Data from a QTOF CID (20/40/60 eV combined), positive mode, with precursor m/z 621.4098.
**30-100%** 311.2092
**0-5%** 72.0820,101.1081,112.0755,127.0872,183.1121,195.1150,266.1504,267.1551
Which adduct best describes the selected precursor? [2M+H]+. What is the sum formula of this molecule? C15H26N4O3. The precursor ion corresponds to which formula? C30H53N8O6+. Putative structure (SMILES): CC1C(=O)N(CCN(C)C)CN1C(=O)C1(C)CCC(=O)NC1.
